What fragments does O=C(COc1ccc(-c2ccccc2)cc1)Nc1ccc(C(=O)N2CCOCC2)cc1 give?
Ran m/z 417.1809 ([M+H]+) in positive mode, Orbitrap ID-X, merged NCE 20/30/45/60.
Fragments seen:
105.057 22
120.044 26
121.028 6
132.044 22
133.052 14
160.039 32
330.112 100
417.181 72
